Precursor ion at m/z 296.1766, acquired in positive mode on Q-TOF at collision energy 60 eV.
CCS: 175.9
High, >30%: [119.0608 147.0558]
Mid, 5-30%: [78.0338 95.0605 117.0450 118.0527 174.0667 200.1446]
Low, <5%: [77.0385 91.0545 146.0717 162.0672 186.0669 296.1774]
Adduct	[M+H]+
Formula	C18H21N3O
Smiles	C12(C)CN(C(=O)c3ccc4nccn4c3)CC1C1CCC2C1
Name	(1S,2RS,7R)-4-{imidazo[1,2-a]pyridine-6-carbonyl}-2-methyl-4-azatricyclo[5.2.1.0,2,6]decane
